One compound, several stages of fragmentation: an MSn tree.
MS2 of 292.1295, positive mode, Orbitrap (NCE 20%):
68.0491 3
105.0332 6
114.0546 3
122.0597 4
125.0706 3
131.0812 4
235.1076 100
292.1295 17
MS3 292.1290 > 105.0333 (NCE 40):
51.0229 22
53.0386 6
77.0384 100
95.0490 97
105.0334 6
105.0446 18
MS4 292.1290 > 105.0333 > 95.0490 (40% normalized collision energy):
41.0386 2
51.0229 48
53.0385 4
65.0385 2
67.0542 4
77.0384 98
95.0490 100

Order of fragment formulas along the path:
C14H18N3O4+ -(C7H13N3O3)-> C7H5O+
ADDUCT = [M+H]+
FORMULA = C14H17N3O4
SMILES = NCC(=O)N1CC(NC(=O)c2ccccc2)CC1C(=O)O
NAME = Danegaptide
